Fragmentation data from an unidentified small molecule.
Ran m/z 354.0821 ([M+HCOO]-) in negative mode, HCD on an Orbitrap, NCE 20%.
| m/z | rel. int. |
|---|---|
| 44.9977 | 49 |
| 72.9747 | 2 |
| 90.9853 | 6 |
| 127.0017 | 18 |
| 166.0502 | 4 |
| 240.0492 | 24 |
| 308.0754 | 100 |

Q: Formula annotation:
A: C15H16FNO3S
Q: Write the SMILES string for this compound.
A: CC(O)(CNC(=O)CSc1ccc(F)cc1)c1ccco1
